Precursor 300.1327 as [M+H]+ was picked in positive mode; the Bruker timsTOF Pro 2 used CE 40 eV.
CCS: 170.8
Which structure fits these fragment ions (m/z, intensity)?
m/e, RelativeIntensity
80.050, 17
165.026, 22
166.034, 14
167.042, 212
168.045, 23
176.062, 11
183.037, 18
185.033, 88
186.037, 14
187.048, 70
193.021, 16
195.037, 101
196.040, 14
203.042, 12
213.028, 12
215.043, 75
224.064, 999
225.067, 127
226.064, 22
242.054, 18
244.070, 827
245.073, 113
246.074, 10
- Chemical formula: C14H16F3N3O
- Connectivity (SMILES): N(C)(C(=O)c1ccc2nc(C(F)(F)F)cn2c1)C(C)(C)C
